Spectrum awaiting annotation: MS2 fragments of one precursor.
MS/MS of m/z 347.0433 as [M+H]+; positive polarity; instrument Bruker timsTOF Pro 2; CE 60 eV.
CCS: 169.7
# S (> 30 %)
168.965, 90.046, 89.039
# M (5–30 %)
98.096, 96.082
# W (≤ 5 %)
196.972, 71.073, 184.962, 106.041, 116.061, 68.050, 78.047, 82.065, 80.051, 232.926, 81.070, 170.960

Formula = C13H19BrN2O2S
Groups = secondary amine; sulfonamide; benzene ring; pyrrolidine; aryl bromide
Smiles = Cc1ccc(S(=O)(=O)NCCC2CCNC2)c(Br)c1
Name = 2-bromo-4-methyl-N-[2-(pyrrolidin-3-yl)ethyl]benzene-1-sulfonamide
